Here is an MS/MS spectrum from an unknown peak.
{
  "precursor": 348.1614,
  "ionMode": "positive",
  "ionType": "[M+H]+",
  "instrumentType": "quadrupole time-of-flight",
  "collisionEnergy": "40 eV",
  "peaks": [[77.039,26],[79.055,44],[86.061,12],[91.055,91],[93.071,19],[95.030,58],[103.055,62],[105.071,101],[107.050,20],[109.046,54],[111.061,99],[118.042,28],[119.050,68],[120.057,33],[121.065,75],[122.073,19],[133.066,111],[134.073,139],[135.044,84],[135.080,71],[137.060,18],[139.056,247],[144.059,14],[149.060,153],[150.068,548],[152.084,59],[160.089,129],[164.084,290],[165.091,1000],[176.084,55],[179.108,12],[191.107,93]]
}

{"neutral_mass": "347.1533", "precursor_ion": "C19H23FNO4+", "fragments": "176.084 C11H12O2+; 165.091 C10H13O2+; 139.056 C8H8FO+; 135.080 C9H11O+; 135.044 C8H7O2+; 119.050 C8H7O+; 111.061 C7H8F+; 95.030 C6H4F+", "diagnostic_ions": "109.046 = fluorobenzyl", "formula": "C19H22FNO4", "rdbe": "9", "groups": "amide; methoxy; benzene ring; aryl fluoride", "smiles": "COc1ccc(CCNC(=O)C(C)Oc2ccc(F)cc2)cc1OC"}
